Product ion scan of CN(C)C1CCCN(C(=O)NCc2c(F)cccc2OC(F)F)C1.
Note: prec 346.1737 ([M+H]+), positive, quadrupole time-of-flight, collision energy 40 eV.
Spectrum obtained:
w (≤ 5 %): 110.060 [C6H8NO+]; 112.076 [C6H10NO+]; 152.051 [C8H7FNO+]; 175.037 [C8H6F3O+]; 301.116 [C14H16F3N2O2+] | m (5–30 %): 127.123 [C7H15N2+]; 155.118 [C8H15N2O+] | s (> 30 %): 84.081 [C5H10N+]
